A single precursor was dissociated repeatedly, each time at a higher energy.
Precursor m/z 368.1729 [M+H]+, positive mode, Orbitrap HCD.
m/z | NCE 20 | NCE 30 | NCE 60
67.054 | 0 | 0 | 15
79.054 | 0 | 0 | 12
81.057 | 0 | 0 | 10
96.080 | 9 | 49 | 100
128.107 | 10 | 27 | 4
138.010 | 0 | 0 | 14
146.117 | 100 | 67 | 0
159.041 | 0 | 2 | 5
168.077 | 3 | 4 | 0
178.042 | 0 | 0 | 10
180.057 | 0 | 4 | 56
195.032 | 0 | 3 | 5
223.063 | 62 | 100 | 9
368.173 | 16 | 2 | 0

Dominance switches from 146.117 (C7H16NO2+) to 96.080 (C6H10N+) across the collision energy range.
1. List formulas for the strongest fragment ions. 223.063 C11H12ClN2O+; 180.057 C10H11ClN+; 178.042 C10H9ClN+; 146.117 C7H16NO2+; 138.010 C7H5ClN+; 128.107 C7H14NO+; 96.080 C6H10N+; 79.054 C6H7+
2. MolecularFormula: C18H26ClN3O3
3. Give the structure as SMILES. c1ccc(N2CCC(NC(=O)N3CCC(O)(COC)CC3)C2)cc1Cl
